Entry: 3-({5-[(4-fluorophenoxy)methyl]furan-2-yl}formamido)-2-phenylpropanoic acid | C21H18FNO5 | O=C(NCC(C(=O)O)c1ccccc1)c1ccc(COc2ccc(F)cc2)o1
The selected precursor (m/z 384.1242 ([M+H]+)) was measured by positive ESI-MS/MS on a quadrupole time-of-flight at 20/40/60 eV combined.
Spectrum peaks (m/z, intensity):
strong (>30%): 103.054 [C8H7+] 219.046 [C12H8FO3+] 338.119 [C20H17FNO3+] 108.021 [C6H4O2+] 191.051 [C11H8FO2+] 366.114 [C21H17FNO4+] 248.072 [C13H11FNO3+] 163.056 [C10H8FO+] 254.082 [C15H12NO3+]
medium (5-30%): 80.026 [C5H4O+] 272.092 [C15H14NO4+] 97.029 [C5H5O2+] 135.061 198.092 [C13H12NO+] 227.094
